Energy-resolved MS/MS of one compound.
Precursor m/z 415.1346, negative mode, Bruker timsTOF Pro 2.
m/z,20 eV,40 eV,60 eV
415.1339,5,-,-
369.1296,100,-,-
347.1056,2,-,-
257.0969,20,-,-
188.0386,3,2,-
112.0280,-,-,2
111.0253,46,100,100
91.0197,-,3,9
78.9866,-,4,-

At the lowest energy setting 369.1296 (C17H22FN2O4S-) is the base peak; at the highest, 111.0253 (C6H4FO-) is.
adduct	[M+HCOO]-
formula	C17H23FN2O4S
smiles	CS(=O)(=O)CC1(CNC(=O)N2CCC(Oc3cccc(F)c3)C2)CC1
